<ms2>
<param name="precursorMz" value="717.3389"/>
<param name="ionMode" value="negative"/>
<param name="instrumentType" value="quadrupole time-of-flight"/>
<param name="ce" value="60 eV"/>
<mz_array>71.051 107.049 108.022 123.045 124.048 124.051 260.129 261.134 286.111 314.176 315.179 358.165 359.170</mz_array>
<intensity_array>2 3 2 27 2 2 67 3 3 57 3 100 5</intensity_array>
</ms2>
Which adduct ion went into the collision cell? [2M-H]-. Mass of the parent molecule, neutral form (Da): 359.1733. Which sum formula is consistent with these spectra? C20H25NO5. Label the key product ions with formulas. 358.165 C20H24NO5-, 314.176 C19H24NO3-, 260.129 C15H18NO3-, 123.045 C7H7O2-, 107.049 C7H7O-. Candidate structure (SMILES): COc1ccc(C(=O)N2CC(C(=O)O)C(C3CC3)C2)c(OCC2CC2)c1.
